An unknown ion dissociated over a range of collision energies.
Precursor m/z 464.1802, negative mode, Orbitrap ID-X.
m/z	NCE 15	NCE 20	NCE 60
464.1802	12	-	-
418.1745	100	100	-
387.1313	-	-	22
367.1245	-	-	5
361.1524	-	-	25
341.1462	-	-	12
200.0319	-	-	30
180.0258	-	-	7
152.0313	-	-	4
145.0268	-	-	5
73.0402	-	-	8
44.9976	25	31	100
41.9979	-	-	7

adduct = [M+HCOO]-
formula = C22H24F3N3O2
smiles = CNC(=O)N1CCCC(c2cccc(C(=O)NCc3ccc(C(F)(F)F)cc3)c2)C1
name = N-METHYL-3-[3-({[4-(TRIFLUOROMETHYL)PHENYL]METHYL}CARBAMOYL)PHENYL]PIPERIDINE-1-CARBOXAMIDE
